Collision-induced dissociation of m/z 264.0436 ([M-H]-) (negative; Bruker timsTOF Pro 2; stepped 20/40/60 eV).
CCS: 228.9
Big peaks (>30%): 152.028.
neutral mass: 265.0506
formula: C13H12ClNO3
fragments: 152.028 C8H7ClN-
smiles: O=C(O)C1(C(=O)N2CCc3c(Cl)cccc32)CC1
